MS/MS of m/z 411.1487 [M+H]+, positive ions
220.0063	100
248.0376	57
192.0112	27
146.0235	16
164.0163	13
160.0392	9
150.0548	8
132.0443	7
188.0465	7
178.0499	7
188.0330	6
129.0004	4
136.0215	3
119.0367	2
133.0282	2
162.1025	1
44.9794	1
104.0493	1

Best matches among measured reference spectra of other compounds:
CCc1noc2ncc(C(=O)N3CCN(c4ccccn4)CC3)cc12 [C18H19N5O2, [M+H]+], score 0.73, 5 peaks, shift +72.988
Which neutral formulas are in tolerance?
C11H27ClN4O10 (-0.4 ppm), C21H22N4O3S (+0.4 ppm), C21H19F5N2O (-0.8 ppm), C16H25F2N2O6P (-1.0 ppm), C11H29ClFN6O3PS (-4.3 ppm); 90 CHNOPSFCl formulas within 5 ppm
Based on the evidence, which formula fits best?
C21H22N4O3S
Identify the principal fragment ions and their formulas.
248.0376 C12H10NO3S+, 220.0063 C10H6NO3S+, 192.0112 C9H6NO2S+, 164.0163 C8H6NOS+, 146.0235 C8H4NO2+
Chemical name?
N-{3-[4-(PYRIDIN-2-YL)PIPERAZINE-1-CARBONYL]PHENYL}-5,6-DIHYDRO-1,4-OXATHIINE-2-CARBOXAMIDE
What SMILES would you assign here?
O=C(Nc1cccc(C(=O)N2CCN(c3ccccn3)CC2)c1)C1=CSCCO1
Instrument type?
Orbitrap ID-X
Which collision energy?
NCE 60%
